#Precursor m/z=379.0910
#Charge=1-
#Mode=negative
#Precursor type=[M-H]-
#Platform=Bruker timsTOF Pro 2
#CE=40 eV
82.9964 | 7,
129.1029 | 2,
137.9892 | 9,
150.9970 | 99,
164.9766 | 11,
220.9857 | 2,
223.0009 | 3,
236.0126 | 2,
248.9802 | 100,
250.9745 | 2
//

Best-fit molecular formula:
C16H20N4O3S2
Contained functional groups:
amide, thiophene, thiazole
Structure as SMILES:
CCCNC(=O)CN(C)C(=O)Cc1csc(NC(=O)c2cccs2)n1
